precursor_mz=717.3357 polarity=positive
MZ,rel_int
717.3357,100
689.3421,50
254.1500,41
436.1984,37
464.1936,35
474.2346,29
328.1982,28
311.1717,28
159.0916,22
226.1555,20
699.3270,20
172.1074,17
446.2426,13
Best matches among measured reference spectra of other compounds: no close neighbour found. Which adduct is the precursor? [M+H]+. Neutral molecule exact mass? 716.3282. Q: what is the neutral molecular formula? C36H44N8O8. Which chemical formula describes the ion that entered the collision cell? C36H45N8O8+. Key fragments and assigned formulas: 699.3270 C36H43N8O7+; 689.3421 C35H45N8O7+; 159.0916 C10H11N2+. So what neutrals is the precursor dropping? H2O (water) to 699.3270; CO (carbon monoxide) to 689.3421. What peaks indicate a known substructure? 159.0916 = tryptophan immonium. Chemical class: Carboxylic acids and derivatives / Amino acids, peptides, and analogues. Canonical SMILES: O=C1CNC(=O)C(C(C)C)NC(=O)CNC(=O)C2CCCN2C(=O)C(Cc2c[nH]c3ccccc23)NC(=O)CNC(=O)C(Cc2ccc(O)cc2)N1. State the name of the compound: Cyclo(glycyltryptophylprolylglycylvalylglycyltyrosyl). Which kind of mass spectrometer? Orbitrap ID-X. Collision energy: 20% (normalized).
